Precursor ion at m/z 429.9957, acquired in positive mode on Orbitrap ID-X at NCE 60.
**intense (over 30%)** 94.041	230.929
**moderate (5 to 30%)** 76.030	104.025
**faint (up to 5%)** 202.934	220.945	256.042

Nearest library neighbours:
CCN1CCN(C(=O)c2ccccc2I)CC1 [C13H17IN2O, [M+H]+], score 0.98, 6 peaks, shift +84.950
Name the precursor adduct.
[M+H]+
Assigned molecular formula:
C16H16INO3S
Structural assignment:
COC(=O)c1cc(C(C)C)sc1NC(=O)c1ccccc1I
